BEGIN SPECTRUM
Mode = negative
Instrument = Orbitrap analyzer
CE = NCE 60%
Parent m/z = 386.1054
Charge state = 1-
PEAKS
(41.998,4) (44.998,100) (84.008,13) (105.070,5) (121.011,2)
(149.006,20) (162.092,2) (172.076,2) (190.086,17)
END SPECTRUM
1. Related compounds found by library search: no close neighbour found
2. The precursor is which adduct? [M+HCOO]-
3. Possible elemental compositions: C12H13F6N5 (-0.9 ppm), C14H20ClN5OS (-1.5 ppm), C8H19ClF3N5O4 (-1.7 ppm), C13H24ClNO5S (+2.4 ppm), C19H19NO3S (-4.0 ppm); 37 CHNOPSFCl formulas within 5 ppm
4. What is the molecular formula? C19H19NO3S
5. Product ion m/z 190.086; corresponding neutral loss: C9H8O3S
6. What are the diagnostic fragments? 41.998 = cyanate
7. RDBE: 11
8. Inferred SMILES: c1(C)ccc(C(=O)NCC(O)c2cc(-c3ccco3)cs2)c(C)c1
